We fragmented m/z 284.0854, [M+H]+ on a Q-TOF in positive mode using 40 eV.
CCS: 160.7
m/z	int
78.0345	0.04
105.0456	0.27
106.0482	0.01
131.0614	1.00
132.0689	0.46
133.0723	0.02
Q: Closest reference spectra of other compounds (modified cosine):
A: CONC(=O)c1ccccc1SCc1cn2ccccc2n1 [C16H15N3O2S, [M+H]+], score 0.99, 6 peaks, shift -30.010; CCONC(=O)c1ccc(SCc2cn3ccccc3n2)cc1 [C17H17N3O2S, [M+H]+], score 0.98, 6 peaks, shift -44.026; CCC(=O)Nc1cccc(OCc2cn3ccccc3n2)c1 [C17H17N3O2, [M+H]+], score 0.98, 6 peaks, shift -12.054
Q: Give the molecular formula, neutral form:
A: C15H13N3OS
Q: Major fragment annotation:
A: 132.0689 C8H8N2+; 131.0614 C8H7N2+
Q: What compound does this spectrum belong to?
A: 4-[({imidazo[1,2-a]pyridin-2-yl}methyl)sulfanyl]benzamide
Q: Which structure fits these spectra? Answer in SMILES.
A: NC(=O)c1ccc(SCc2cn3ccccc3n2)cc1
